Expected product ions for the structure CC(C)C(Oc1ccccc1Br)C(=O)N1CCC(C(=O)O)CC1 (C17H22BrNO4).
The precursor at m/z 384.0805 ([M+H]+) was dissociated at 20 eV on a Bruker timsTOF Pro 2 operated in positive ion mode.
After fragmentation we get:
ions <- data.frame(mz = c(156.0663, 384.0813, 212.1289, 130.0867, 128.0713, 227.0072, 112.0758, 198.1126, 148.0891, 184.1337, 171.0896, 84.0809, 83.0488),
  int = c(100, 93, 35, 17, 16, 14, 5, 5, 5, 3, 3, 2, 2),
  ann = c("C7H10NO3+", "C17H23BrNO4+", "C11H18NO3+", "C6H12NO2+", "C6H10NO2+", "C10H12BrO+", "C6H10NO+", "C10H16NO3+", "C10H12O+", "C10H18NO2+", "C8H13NO3+", "C5H10N+", "C5H7O+"))
CCS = 177.8
